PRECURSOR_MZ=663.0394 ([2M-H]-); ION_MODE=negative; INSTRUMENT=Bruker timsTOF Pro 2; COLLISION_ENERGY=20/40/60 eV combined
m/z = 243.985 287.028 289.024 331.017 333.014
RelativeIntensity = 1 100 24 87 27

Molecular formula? C12H13ClN2O5S
Total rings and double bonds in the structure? 7
